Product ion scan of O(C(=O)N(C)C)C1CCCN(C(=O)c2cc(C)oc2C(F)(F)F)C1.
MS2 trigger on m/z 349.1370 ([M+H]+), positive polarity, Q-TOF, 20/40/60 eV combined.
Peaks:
101.0203 (11), 121.0265 (9, C5H4F3+), 149.0214 (15, C6H4F3O+), 177.0164 (100, C7H4F3O2+), 186.0368 (8), 240.0841 (30), 260.0900 (71, C12H13F3NO2+)
Collision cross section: 170.1
